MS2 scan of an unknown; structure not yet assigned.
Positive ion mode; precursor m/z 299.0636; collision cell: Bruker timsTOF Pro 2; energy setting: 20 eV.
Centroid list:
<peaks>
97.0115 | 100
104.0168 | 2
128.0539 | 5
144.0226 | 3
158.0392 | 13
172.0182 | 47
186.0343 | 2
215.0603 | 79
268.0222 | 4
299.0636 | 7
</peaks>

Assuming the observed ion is [M+H]+, M is 299.0636 - 1.0073 = 298.0563 Da.
63 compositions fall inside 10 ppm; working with C11H14N4O2S2 (+1.7 ppm; RDBE 7).
Interpreting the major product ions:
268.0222 C10H10N3O2S2+, loss of methylamine (CH5N)
215.0603 C7H11N4O2S+, loss of C4H4S
172.0182 C5H6N3O2S+, loss of C6H9NS
128.0539 C6H10NS+, loss of C5H5N3O2S
97.0115 C5H5S+, loss of C6H10N4O2S
Annotation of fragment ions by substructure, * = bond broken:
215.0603 *CN(C)C(=O)CSc1n[nH]c(=O)n1C
172.0182 *C(=O)CSc1n[nH]c(=O)n1C
128.0539 *N(C)Cc1cccs1
97.0115 *Cc1cccs1
Compound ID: N-methyl-2-[(4-methyl-5-oxo-4,5-dihydro-1H-1,2,4-triazol-3-yl)sulfanyl]-N-[(thiophen-2-yl)methyl]acetamide; molecular formula C11H14N4O2S2; SMILES CN(Cc1cccs1)C(=O)CSc1n[nH]c(=O)n1C
